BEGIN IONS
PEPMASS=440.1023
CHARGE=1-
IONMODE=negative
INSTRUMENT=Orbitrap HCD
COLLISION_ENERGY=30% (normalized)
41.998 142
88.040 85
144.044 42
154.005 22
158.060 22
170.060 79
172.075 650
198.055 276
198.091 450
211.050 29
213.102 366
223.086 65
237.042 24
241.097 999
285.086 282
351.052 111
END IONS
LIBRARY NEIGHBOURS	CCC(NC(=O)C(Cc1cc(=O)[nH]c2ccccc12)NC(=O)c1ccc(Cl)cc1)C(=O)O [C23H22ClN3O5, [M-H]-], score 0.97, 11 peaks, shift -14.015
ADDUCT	[M-H]-
FORMULA	C22H20ClN3O5
FRAGMENTS	41.998 CNO-
GROUPS	carboxylic acid, amide, benzene ring, pyridine, aryl chloride
SMILES	CC(NC(=O)C(Cc1cc(=O)[nH]c2ccccc12)NC(=O)c1ccc(Cl)cc1)C(=O)O
